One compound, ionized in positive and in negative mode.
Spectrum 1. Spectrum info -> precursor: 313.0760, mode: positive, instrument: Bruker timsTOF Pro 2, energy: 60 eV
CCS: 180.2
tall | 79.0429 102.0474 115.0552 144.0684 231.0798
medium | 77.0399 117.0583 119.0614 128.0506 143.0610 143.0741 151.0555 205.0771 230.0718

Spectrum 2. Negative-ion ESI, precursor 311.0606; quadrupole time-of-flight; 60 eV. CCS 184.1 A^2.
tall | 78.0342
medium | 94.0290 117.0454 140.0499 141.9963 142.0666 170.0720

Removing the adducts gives 312.0687 from 313.0760 as [M+H]+; 312.0679 from 311.0606 as [M-H]-.
- What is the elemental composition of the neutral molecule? C15H12N4O2S
- Interpreted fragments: from the [M+H]+ precursor, 79.0429 C5H5N+, 77.0399 C6H5+
- Canonical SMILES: N(c1ccc(-c2ccccc2)nn1)S(=O)(=O)c1cccnc1
